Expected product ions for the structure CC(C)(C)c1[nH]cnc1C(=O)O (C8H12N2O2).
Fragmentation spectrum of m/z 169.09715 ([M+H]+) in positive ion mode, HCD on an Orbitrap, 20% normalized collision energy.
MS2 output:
127.04989:21
151.08650:109 "C8H11N2O+"
169.09709:999 "C8H13N2O2+"
